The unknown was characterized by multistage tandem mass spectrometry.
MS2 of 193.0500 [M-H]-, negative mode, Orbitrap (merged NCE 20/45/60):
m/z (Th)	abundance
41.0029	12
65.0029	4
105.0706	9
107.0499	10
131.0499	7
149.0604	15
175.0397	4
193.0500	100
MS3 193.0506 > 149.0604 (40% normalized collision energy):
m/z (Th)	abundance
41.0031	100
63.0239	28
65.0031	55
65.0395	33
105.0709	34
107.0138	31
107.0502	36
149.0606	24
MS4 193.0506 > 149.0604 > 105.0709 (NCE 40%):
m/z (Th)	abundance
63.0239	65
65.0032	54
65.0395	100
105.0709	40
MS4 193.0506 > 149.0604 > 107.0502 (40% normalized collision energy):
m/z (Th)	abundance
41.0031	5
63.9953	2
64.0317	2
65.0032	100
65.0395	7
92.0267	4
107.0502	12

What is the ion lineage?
C10H9O4- -(CO2)-> C9H9O2- -(CO2)-> C8H9-
C10H9O4- -(CO2)-> C9H9O2- -(C2H2O)-> C7H7O-
- What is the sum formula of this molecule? C10H10O4
- What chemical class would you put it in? Benzoic acids and derivatives
- Known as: 6-Hydroxymellein
- Best-matching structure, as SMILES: CC1Cc2cc(O)cc(O)c2C(=O)O1
